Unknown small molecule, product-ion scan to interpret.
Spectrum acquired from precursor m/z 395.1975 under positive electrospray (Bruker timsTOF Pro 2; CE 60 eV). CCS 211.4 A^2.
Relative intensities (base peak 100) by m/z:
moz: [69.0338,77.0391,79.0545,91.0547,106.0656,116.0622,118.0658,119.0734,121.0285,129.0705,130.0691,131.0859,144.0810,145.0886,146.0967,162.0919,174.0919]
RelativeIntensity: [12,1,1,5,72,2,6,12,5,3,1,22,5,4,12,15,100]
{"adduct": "[M+H]+", "formula": "C23H26N2O4", "groups": "amide, lactam, benzene ring", "smiles": "O=C(NCc1ccc(N2CCCC2=O)cc1)c1ccc(OCC2CCCO2)cc1"}
